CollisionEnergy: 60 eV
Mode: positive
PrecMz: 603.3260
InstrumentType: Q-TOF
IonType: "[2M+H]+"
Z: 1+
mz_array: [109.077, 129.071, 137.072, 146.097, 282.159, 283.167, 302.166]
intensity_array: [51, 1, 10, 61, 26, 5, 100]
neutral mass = 301.1590
formula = C17H20FN3O
smiles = c1ccccc1C1(F)CCN(C(=O)Cc2c(C)n[nH]c2C)C1
